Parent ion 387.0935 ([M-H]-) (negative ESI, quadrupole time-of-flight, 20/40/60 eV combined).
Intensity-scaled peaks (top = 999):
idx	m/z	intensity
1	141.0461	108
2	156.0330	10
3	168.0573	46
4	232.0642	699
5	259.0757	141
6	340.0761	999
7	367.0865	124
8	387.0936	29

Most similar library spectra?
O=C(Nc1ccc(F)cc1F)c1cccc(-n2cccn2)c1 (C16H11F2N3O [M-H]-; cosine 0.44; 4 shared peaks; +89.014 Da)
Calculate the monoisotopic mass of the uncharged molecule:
388.1005
Formula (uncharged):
C18H17FN4O3S
Best-matching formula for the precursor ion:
C18H16FN4O3S-
In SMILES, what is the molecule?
CN(C)S(=O)(=O)c1ccc(F)c(NC(=O)c2cnn(-c3ccccc3)c2)c1
